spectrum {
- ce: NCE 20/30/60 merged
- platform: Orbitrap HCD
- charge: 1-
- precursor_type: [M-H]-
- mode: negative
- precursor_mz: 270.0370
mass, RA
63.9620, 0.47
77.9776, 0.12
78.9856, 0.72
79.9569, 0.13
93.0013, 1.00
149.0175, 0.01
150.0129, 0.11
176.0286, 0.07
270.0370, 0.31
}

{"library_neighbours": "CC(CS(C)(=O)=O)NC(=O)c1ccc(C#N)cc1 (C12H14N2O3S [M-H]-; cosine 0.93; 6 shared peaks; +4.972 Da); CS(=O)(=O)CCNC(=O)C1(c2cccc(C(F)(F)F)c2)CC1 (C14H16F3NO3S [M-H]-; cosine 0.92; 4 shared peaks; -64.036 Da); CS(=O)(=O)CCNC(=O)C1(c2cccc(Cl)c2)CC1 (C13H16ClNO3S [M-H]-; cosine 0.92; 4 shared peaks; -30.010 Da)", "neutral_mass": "271.0449", "candidate_formulas": "C7H9ClF3N5O (-1.8 ppm), C10H13N3O2S2 (-2.4 ppm), C8H7F2N7S (-3.3 ppm), C11H14NO3PS (+4.0 ppm), C12H8F3NO3 (-5.0 ppm); 20 CHNOPSFCl formulas within 5 ppm", "formula": "C10H13N3O2S2", "smiles": "CC(CS(C)(=O)=O)Nc1ncnc2ccsc12"}
